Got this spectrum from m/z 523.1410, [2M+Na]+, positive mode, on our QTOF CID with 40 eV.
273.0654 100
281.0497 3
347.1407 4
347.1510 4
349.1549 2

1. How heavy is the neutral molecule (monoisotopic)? 250.0754
2. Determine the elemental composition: C12H11FN2O3
3. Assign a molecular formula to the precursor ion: C24H22F2N4NaO6+
